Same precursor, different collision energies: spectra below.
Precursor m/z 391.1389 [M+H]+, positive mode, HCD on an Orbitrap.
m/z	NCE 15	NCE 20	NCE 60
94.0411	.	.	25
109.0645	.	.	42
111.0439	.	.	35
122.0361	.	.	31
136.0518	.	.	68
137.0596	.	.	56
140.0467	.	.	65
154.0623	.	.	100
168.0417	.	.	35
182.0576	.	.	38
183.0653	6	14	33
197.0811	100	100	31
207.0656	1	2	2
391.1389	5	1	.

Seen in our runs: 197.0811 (C10H13O4+) tops the low-energy scan, 154.0623 (C8H10O3+) tops the high-energy scan.
Fragments	197.0811 C10H13O4+; 183.0653 C9H11O4+; 182.0576 C9H10O4+; 168.0417 C8H8O4+; 154.0623 C8H10O3+; 140.0467 C7H8O3+; 137.0596 C8H9O2+; 136.0518 C8H8O2+
Formula	C20H22O8
Smiles	COc1cc2c(c(OC)c1OC)OCC1c3cc(O)c(OC)c(OC)c3OC21
Name	challenge-224
